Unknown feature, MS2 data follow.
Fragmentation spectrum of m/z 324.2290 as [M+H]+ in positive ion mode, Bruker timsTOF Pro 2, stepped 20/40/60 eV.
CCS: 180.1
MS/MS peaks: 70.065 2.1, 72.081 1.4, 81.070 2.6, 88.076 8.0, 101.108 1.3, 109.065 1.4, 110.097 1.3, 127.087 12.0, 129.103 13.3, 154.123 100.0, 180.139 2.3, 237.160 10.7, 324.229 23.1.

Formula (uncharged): C17H29N3O3. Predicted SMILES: CC1CN(C(=O)CC2(N3CCOCC3)CCCC2)CC(=O)N1C.
